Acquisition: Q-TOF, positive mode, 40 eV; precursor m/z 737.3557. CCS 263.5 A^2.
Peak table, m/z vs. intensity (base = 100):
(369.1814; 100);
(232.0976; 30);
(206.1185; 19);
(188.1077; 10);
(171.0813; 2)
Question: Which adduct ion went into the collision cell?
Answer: [2M+H]+
Question: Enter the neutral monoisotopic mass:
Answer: 368.1736
Question: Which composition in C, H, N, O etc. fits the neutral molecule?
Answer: C21H24N2O4
Question: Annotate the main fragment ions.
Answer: 369.1814 C21H25N2O4+, 232.0976 C13H14NO3+, 206.1185 C12H16NO2+, 188.1077 C12H14NO+
Question: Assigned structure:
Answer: O=C(O)c1ccccc1C1CCN(C(=O)NCCc2cccc(O)c2)CC1
Question: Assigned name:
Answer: 2-(1-{[2-(3-hydroxyphenyl)ethyl]carbamoyl}piperidin-4-yl)benzoic acid
